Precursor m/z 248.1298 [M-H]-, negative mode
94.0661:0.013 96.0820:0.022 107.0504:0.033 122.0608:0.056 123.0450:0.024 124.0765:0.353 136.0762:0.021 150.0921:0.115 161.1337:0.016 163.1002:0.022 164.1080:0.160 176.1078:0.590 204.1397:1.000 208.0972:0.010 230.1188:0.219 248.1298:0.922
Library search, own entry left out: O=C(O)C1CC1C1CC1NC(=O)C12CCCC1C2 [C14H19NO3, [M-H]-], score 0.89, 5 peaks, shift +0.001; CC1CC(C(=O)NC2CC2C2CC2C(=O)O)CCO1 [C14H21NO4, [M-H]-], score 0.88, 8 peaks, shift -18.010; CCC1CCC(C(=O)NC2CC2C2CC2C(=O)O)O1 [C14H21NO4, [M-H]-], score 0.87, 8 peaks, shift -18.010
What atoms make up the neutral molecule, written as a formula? C14H19NO3
Annotate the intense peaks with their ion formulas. 230.1188 C14H16NO2-, 204.1397 C13H18NO-, 176.1078 C11H14NO-, 164.1080 C10H14NO-, 124.0765 C7H10NO-
Total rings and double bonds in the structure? 6
Canonical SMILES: C1(C(=O)O)CC1C1CC1NC(=O)C1(C)CC(=C)C1
Instrument: Bruker timsTOF Pro 2
Energy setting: 20 eV
CCS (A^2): 160.4
